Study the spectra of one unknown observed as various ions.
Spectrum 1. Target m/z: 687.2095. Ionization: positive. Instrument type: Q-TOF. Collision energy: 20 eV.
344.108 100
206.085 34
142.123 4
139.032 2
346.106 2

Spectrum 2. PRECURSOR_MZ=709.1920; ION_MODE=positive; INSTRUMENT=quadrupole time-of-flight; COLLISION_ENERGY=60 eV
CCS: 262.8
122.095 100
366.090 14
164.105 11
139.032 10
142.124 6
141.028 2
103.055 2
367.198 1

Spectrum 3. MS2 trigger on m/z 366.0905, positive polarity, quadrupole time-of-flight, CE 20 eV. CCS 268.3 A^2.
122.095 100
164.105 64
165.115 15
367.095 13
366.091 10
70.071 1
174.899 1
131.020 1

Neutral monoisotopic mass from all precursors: 343.1011 from 687.2095 as [2M+H]+; 343.1014 from 709.1920 as [2M+Na]+; 343.1013 from 366.0905 as [M+Na]+.
What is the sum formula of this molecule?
C16H22ClNO3S
Major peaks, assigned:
from the [2M+H]+ precursor, 344.108 C16H23ClNO3S+, 206.085 C8H16NO3S+, 142.123 C8H16NO+
Give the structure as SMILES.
C1CC(C)CCN1C(=O)CS(=O)(=O)C(C)c1ccc(Cl)cc1
